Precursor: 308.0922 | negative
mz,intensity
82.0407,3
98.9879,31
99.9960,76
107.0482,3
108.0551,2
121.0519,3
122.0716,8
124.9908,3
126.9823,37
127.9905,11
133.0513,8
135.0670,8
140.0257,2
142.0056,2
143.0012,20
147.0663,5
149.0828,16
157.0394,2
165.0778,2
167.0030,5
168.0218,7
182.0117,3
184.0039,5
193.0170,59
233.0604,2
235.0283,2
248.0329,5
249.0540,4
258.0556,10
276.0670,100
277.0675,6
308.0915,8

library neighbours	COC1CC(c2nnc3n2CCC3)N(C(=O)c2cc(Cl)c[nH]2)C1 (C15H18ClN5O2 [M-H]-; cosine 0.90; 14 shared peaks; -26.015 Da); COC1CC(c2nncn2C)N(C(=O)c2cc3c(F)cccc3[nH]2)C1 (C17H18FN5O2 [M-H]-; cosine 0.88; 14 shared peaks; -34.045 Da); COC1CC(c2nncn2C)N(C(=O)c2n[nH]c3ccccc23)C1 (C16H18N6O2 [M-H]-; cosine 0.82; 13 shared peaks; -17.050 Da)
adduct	[M-H]-
candidate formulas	C13H16ClN5O2 (+0.7 ppm), C15H16FNO5 (-5.7 ppm), C7H18ClF2N5O4 (-6.7 ppm), C8H18F3N3O4S (+8.0 ppm), C14H19N3OS2 (+8.2 ppm); 47 CHNOPSFCl formulas within 10 ppm
formula	C13H16ClN5O2
neutral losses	CH4O (methanol) to 276.0670
smiles	COC1CC(c2nncn2C)N(C(=O)c2cc(Cl)c[nH]2)C1
instrument	Bruker timsTOF Pro 2
collision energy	40 eV
ccs	170.6
